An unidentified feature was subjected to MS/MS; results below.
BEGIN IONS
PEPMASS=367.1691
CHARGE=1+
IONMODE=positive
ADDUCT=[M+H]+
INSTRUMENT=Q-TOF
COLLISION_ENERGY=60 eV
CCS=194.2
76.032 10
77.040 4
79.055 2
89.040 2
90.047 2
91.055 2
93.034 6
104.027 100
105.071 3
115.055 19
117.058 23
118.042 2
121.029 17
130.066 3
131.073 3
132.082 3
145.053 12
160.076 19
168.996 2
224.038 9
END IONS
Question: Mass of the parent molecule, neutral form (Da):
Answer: 366.1613
Question: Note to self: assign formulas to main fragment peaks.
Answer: 160.076 C10H10NO+; 117.058 C8H7N+; 104.027 C7H4O+
Question: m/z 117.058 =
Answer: C8H7N+
Question: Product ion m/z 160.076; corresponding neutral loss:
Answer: C8H17NO3S
Question: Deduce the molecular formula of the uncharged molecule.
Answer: C18H26N2O4S
Question: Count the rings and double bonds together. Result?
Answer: 7
Question: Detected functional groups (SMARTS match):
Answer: amide, alcohol, sulfonamide, benzene ring, pyrrolidine
Question: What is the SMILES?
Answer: N1(C(=O)c2ccc(S(=O)(=O)NC3CC3)cc2)CCCC1(CO)CCC
Question: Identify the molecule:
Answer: N-cyclopropyl-4-[2-(hydroxymethyl)-2-propylpyrrolidine-1-carbonyl]benzene-1-sulfonamide
